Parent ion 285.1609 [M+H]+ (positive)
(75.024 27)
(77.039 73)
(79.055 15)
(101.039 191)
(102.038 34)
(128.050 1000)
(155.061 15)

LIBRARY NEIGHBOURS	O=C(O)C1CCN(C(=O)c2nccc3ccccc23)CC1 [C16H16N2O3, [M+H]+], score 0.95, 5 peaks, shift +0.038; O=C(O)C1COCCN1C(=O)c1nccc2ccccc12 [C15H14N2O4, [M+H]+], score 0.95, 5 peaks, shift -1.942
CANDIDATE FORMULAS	C7H21FN8OS (-2.4 ppm), C17H20N2O2 (+4.0 ppm), C9H25ClN6S (-4.8 ppm), C13H26ClFO3 (-6.4 ppm), C12H20F4N2O (+8.6 ppm); 23 CHNOPSFCl formulas within 10 ppm
FORMULA	C17H20N2O2
FRAGMENTS	128.050 C9H6N+, 77.039 C6H5+
SMILES	COC1(C(C)NC(=O)c2nccc3ccccc23)CCC1
NAME	N-[1-(1-methoxycyclobutyl)ethyl]isoquinoline-1-carboxamide
INSTRUMENT	Bruker timsTOF Pro 2
COLLISION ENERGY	60 eV
